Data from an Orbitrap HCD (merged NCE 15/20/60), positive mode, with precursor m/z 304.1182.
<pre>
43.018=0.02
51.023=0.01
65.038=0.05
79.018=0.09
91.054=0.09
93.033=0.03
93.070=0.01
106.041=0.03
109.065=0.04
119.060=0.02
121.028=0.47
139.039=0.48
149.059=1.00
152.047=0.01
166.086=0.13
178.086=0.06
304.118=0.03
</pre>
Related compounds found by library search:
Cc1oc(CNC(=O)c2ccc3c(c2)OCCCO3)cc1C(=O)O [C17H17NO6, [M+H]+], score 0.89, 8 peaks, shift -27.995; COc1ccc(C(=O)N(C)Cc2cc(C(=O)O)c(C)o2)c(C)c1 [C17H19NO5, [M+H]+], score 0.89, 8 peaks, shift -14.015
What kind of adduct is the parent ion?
[M+H]+
What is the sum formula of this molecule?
C16H17NO5
Report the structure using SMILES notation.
COc1ccc(C)cc1C(=O)NCc1cc(C(=O)O)c(C)o1
